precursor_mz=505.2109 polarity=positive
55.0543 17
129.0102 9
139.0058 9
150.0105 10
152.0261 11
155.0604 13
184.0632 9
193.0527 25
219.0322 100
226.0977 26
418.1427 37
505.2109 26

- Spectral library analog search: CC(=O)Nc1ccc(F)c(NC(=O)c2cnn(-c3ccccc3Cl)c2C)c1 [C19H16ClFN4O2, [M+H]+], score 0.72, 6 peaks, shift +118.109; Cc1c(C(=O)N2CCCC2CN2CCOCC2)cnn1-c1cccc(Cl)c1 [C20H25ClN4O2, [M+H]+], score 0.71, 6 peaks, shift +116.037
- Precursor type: [M+H]+
- Monoisotopic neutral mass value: 504.2041
- Which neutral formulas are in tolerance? C22H34FN2O8P (-0.1 ppm), C27H29ClN6O2 (-0.8 ppm), C15H32F4N4O10 (-3.6 ppm); 164 CHNOPSFCl formulas within 5 ppm
- Molecular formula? C27H29ClN6O2
- Ion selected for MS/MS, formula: C27H30ClN6O2+
- Precursor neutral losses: C4H9NO (morpholine) to 418.1427
- Compound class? Anilides
- 2D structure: c1(C(=O)Nc2ccc(N3CCC(N4CCOCC4)CC3)c(C#N)c2)cnn(-c2ccc(Cl)cc2)c1C
- Instrument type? Orbitrap ID-X, MSn scans merged into one pseudo-MS2
- Energy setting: stepped or merged NCE 20/40/45/60
